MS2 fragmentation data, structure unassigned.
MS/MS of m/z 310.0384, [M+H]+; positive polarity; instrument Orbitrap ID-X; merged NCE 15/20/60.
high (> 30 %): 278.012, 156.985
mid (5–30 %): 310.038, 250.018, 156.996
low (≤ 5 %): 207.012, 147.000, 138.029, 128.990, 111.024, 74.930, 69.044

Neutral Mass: 309.0316
Precursor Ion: C13H10ClFN3O3+
Fragments: 278.012 C12H6ClFN3O2+, 250.018 C11H6ClFN3O+, 156.985 C7H3ClFO+
Neutral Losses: CH4O (methanol) to 278.012
Formula: C13H9ClFN3O3
Rdbe: 10
Groups: ester, amide, methoxy, benzene ring, aryl fluoride, aryl chloride
Smiles: COC(=O)c1nccnc1NC(=O)c1cc(Cl)ccc1F
